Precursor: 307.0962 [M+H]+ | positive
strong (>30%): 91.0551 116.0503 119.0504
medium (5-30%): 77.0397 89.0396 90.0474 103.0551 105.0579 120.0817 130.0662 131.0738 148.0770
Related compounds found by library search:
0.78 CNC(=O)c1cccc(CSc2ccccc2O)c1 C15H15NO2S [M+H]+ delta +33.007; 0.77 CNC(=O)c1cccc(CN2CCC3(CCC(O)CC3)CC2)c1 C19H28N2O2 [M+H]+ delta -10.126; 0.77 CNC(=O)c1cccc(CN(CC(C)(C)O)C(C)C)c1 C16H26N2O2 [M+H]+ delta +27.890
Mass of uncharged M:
306.0884
What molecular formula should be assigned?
C14H15ClN4O2
Anything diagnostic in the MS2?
91.0551 = benzyl/tropylium; 77.0397 = phenyl
Structural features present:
amide, methoxy, benzene ring, pyrimidine, aryl chloride
Compound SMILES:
O=C(NC)c1cccc(CNc2nc(OC)ncc2Cl)c1
MS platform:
Bruker timsTOF Pro 2
Energy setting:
60 eV
Collision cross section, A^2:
169.2
